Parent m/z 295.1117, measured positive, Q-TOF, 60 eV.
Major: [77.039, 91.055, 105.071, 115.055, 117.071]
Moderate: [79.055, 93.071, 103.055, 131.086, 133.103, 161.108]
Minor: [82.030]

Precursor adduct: [M+H]+. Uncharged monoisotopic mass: 294.1038. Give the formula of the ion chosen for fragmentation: C14H19N2O3S+. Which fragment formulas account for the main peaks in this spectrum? 117.071 C9H9+; 115.055 C9H7+; 77.039 C6H5+. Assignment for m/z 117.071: C9H9+. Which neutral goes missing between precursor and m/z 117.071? C5H10N2O3S. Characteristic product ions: 77.039 = phenyl. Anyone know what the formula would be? C14H18N2O3S. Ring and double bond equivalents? 7. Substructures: sulfonamide; benzene ring. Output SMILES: O=S(=O)(NCc1cocn1)c1ccc(C(C)(C)C)cc1. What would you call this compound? 4-tert-butyl-N-[(1,3-oxazol-4-yl)methyl]benzene-1-sulfonamide.
